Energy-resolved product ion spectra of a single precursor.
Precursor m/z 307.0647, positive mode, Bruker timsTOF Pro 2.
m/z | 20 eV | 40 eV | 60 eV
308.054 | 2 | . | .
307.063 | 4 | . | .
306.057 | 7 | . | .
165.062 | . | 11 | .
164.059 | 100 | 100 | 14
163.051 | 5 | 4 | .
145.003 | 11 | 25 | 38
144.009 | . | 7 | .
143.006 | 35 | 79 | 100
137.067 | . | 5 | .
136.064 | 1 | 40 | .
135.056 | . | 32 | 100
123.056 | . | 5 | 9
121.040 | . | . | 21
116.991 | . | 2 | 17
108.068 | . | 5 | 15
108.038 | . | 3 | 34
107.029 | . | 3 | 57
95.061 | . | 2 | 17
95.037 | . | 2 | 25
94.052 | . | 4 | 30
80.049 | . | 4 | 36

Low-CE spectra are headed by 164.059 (C8H8N2O2+); high-CE spectra are headed by 135.056 (C7H7N2O+).
Adduct	[M+H]+
Fragments	164.059 C8H8N2O2+; 143.006 C7H5ClF+; 136.064 C7H8N2O+; 135.056 C7H7N2O+; 121.040 C6H5N2O+; 108.068 C6H8N2+; 108.038 C7H5F+; 107.029 C7H4F+
Formula	C15H12ClFN2O2
Name	7-{[(3-chloro-4-fluorophenyl)methyl]amino}-3,4-dihydro-2H-1,4-benzoxazin-3-one
Smiles	O=C1COc2cc(NCc3ccc(F)c(Cl)c3)ccc2N1
